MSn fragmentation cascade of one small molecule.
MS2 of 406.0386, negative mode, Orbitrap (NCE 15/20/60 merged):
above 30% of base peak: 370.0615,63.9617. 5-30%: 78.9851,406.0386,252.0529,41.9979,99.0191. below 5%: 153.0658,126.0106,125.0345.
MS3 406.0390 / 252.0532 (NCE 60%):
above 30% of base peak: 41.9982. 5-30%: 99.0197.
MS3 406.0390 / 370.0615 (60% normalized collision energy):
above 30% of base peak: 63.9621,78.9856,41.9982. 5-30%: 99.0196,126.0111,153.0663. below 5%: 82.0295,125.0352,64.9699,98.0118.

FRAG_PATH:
C15H18Cl2N3O4S-, minus C4H7ClO2S gives C11H11ClN3O2-
C15H18Cl2N3O4S-, minus ClH gives C15H17ClN3O4S-
{"adduct": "[M+Cl]-", "formula": "C15H18ClN3O4S", "smiles": "C(=O)(CN1CCN(c2cccc(Cl)c2)C1=O)NC1CCS(=O)(=O)C1"}
